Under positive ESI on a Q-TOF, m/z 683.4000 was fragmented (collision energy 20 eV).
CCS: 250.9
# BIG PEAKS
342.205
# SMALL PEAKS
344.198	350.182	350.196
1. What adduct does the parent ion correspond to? [2M+H]+
2. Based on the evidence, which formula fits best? C17H23N7O
3. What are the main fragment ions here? 342.205 C17H24N7O+
